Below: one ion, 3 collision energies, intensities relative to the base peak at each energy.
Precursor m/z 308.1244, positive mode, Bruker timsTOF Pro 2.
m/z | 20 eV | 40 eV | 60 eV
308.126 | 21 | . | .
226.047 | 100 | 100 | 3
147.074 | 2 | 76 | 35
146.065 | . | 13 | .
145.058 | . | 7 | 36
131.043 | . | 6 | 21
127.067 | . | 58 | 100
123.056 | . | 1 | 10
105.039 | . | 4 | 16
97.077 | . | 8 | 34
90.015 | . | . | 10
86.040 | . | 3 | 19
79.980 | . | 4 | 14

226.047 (C6H10F2N3O2S+) rules the low-energy spectrum, and 127.067 (C6H8FN2+) rules the high-energy one.
In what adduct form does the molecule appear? [M+H]+
Predicted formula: C12H19F2N3O2S
Tentative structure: CCC1(CNS(=O)(=O)c2c(C(F)F)c(C)nn2C)CC1
So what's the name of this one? 4-(difluoromethyl)-N-[(1-ethylcyclopropyl)methyl]-1,3-dimethyl-1H-pyrazole-5-sulfonamide
